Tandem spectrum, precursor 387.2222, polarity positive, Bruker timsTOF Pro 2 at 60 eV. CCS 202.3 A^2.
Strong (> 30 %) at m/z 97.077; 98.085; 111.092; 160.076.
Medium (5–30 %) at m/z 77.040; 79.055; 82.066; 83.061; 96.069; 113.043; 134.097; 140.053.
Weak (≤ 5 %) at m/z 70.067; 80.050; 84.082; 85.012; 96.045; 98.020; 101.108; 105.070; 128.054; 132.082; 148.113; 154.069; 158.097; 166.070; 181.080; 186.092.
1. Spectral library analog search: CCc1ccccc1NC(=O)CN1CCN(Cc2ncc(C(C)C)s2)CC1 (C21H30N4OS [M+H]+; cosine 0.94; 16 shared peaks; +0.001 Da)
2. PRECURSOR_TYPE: [M+H]+
3. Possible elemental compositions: C19H35N2O2PS (-2.0 ppm), C21H30N4OS (+2.3 ppm), C18H26N8O2 (-7.6 ppm), C12H29F2N8O2P (+7.8 ppm); 60 CHNOPSFCl formulas within 10 ppm
4. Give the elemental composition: C21H30N4OS
5. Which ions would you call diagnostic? 77.040 = phenyl
6. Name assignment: N-(2,3-dimethylphenyl)-2-(4-{[5-(propan-2-yl)-1,3-thiazol-2-yl]methyl}piperazin-1-yl)acetamide
7. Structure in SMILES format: Cc1cccc(NC(=O)CN2CCN(Cc3ncc(C(C)C)s3)CC2)c1C
